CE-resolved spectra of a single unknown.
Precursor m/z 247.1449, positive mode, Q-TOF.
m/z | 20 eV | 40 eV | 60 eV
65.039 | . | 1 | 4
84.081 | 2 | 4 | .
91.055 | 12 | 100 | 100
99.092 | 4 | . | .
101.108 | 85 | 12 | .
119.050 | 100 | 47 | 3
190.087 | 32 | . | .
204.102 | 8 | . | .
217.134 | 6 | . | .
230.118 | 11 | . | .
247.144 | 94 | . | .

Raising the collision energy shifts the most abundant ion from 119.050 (C8H7O+) to 91.055 (C7H7+).
What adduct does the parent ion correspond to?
[M+H]+
What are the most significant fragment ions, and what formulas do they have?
230.118 C14H16NO2+, 190.087 C11H12NO2+, 119.050 C8H7O+, 101.108 C5H13N2+, 91.055 C7H7+
Empirical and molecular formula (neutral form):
C14H18N2O2
Resolved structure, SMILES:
CC1CNCCN1C(=O)C1COc2ccccc21
